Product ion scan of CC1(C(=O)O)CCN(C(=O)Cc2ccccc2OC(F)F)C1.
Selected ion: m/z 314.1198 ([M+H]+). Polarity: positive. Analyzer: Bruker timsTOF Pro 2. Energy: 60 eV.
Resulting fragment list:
77.0385 15 "C6H5+"; 82.0652 22 "C5H8N+"; 84.0809 80 "C5H10N+"; 89.0396 7; 91.0545 100 "C7H7+"; 109.0448 38 "C7H6F+"; 115.0540 10; 117.0574 8 "C8H7N+"; 118.0416 9 "C8H6O+"; 118.0665 17; 119.0501 7; 128.0627 7; 131.0501 12; 144.0446 13 "C9H6NO+"; 159.0689 8; 168.0808 13 "C12H10N+"; 184.0762 19 "C12H10NO+"; 185.0842 29; 198.0901 7 "C13H12NO+"; 200.1073 10 "C13H14NO+"
CCS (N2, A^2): 165.5
